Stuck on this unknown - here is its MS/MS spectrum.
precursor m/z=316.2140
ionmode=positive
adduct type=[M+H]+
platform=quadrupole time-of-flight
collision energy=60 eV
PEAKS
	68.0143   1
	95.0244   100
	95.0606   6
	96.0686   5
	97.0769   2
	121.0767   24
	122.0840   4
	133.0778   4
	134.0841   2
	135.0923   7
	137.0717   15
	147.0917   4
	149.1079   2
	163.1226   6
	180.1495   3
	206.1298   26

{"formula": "C17H25N5O", "smiles": "CC(C)n1cnc(C(=O)N2CCCC(Cc3nccn3C)C2)c1", "name": "3-[(1-methyl-1H-imidazol-2-yl)methyl]-1-[1-(propan-2-yl)-1H-imidazole-4-carbonyl]piperidine"}
